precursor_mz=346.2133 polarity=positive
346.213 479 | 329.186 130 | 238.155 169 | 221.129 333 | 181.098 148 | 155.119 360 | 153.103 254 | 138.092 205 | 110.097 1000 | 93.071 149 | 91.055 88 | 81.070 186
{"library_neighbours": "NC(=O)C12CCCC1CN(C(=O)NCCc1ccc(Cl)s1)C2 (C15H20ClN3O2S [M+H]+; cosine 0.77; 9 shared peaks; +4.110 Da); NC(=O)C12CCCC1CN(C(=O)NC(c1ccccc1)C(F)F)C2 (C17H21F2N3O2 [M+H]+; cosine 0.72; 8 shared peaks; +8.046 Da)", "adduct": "[M+H]+", "formula": "C19H27N3O3", "precursor_ion": "C19H28N3O3+", "fragments": "221.129 C12H17N2O2+, 155.119 C8H15N2O+, 110.097 C7H12N+", "smiles": "C(=O)(NC(C)COc1cccc(C)c1)N1CC2CCCC2(C(N)=O)C1", "instrument": "Bruker timsTOF Pro 2", "collision_energy": "stepped 20/40/60 eV", "ccs": "186.2"}
